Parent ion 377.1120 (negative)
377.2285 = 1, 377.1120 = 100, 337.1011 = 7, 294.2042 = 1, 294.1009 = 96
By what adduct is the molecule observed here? [M-H]-. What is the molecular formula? C19H17F3N2O3. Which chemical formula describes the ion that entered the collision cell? C19H16F3N2O3-. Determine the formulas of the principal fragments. 337.1011 C19H14FN2O3-, 294.1009 C17H14N2O3-. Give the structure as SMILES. O=C(Nc1ccc(OCC(F)(F)F)cc1)c1cccc(N2CCCC2=O)c1. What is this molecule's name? 3-(2-oxopyrrolidin-1-yl)-N-[4-(2,2,2-trifluoroethoxy)phenyl]benzamide. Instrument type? Bruker timsTOF Pro 2. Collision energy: 20 eV. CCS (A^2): 197.5.
